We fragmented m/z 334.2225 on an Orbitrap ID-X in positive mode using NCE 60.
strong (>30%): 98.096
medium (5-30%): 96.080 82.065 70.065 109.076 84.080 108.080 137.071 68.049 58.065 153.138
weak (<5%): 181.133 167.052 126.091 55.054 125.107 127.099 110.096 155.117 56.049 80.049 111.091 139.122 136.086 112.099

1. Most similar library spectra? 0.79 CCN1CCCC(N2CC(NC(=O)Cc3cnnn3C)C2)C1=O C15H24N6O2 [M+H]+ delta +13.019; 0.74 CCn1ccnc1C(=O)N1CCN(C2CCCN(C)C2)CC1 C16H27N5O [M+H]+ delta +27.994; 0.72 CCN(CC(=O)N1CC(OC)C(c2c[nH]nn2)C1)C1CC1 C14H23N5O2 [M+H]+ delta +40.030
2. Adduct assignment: [M+H]+
3. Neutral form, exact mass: 333.2165
4. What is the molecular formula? C17H27N5O2
5. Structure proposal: C1C(NC(=O)Cc2cc(C)nn2C)CN1C1CCCN(CC)C1=O
